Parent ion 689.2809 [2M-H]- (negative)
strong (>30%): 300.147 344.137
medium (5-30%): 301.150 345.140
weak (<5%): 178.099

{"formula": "C16H19N5O4", "smiles": "n1c(C2CCCCN2C(=O)c2ccc(C(=O)O)cn2)n[nH]c1COC", "instrument": "Bruker timsTOF Pro 2", "collision_energy": "40 eV", "ccs": "271.8"}
